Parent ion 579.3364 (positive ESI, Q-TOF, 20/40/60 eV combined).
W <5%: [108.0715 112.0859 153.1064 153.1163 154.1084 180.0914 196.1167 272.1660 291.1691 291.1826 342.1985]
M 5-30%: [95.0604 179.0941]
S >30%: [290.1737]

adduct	[2M+H]+
formula	C13H19N7O
groups	tertiary amine, urea, pyrazole
smiles	CN1CCn2nc(NC(=O)NCCc3cn[nH]c3)cc2C1
